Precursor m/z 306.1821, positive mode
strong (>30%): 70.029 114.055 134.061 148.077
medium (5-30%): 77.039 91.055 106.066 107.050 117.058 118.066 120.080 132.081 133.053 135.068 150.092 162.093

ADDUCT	[M+H]+
FORMULA	C16H23N3O3
SMILES	COc1cccc(N2CCN(C(=O)N3CCOCC3)CC2)c1
INSTRUMENT	Bruker timsTOF Pro 2
COLLISION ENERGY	60 eV
CCS	172.8
